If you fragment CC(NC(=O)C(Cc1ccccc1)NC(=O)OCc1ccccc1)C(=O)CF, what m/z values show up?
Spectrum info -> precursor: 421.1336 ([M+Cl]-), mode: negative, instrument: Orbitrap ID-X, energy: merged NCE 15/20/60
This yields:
|MZ|intensity|annotation|
|:-:|:-:|:-:|
|41.9980|87|CNO-|
|257.0906|83||
|277.0985|999|C17H13N2O2-|
|421.1343|106||
